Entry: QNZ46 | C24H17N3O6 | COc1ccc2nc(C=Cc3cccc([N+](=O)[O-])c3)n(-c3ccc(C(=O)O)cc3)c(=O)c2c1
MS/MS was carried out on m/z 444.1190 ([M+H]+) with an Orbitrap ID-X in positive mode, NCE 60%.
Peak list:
<mz>204.0809 205.0886 249.0775 263.0817 277.0978 295.0720 353.1289 354.1367</mz>
<intensity>999 393 344 337 815 592 554 992</intensity>
